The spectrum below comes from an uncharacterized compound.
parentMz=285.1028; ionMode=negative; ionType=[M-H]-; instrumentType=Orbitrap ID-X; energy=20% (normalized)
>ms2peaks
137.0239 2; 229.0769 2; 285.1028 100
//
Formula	C11H18N4O3S
Rdbe	5
Groups	amide, sulfonamide, pyrrolidine, pyrazole
Smiles	CCC(=O)N1CCC(NS(=O)(=O)c2ccnn2C)C1
